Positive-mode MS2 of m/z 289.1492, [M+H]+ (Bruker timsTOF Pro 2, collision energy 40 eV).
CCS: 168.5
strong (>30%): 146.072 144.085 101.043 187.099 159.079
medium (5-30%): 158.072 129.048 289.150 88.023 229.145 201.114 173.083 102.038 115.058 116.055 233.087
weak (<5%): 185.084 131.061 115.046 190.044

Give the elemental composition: C15H20N4S
Give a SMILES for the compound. CCC1CN(Cc2nc(N)c3ccccc3n2)CCS1
